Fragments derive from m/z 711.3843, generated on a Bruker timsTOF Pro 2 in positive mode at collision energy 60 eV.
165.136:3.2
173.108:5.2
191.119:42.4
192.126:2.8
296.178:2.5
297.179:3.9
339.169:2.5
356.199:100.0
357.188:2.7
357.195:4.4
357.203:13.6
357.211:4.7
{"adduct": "[2M+H]+", "formula": "C20H25N3O3", "rdbe": "10", "smiles": "Cn1cc(C(=O)Nc2ccc(CCC(=O)O)cc2)c(C2CCCCC2)n1", "name": "3-[4-(3-cyclohexyl-1-methyl-1H-pyrazole-4-amido)phenyl]propanoic acid"}
